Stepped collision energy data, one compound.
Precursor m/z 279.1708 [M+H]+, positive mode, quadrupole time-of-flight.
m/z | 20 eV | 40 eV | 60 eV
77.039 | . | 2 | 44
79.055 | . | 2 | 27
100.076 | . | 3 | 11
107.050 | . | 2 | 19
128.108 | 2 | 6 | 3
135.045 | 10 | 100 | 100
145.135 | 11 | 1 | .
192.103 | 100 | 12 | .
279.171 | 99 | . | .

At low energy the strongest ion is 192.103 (C11H14NO2+), but at high energy 135.045 (C8H7O2+) outgrows it.
Top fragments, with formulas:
192.103 C11H14NO2+, 145.135 C7H17N2O+, 135.045 C8H7O2+, 107.050 C7H7O+, 100.076 C5H10NO+, 79.055 C6H7+, 77.039 C6H5+
Which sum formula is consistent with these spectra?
C15H22N2O3
Any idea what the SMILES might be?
Cc1cccc(C(=O)NCCCN2CCOCC2)c1O
